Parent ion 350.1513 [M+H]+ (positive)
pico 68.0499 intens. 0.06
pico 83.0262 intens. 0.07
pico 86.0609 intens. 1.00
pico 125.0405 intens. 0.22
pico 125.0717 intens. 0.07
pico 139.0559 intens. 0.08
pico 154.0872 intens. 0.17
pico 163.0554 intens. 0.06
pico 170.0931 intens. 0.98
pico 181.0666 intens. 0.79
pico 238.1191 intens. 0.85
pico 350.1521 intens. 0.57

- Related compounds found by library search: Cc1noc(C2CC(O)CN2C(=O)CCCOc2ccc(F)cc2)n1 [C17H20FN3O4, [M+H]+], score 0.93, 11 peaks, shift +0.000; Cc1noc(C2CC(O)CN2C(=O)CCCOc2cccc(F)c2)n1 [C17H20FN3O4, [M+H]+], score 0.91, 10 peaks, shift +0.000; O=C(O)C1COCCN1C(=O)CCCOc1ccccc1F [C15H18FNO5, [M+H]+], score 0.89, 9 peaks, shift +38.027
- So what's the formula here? C17H20FN3O4
- Assigned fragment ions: 238.1191 C11H16N3O3+; 181.0666 C10H10FO2+; 163.0554 C10H8FO+; 139.0559 C8H8FO+; 125.0405 C7H6FO+; 86.0609 C4H8NO+; 68.0499 C4H6N+
- Number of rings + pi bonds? 9
- Identify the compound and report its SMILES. C1C(O)CC(c2nc(C)no2)N1C(=O)CCCOc1ccccc1F
- Name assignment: 4-(2-fluorophenoxy)-1-[(2R,4R)-4-hydroxy-2-(3-methyl-1,2,4-oxadiazol-5-yl)pyrrolidin-1-yl]butan-1-one
- Instrument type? Bruker timsTOF Pro 2
- Energy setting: stepped 20/40/60 eV
- CCS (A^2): 175.0
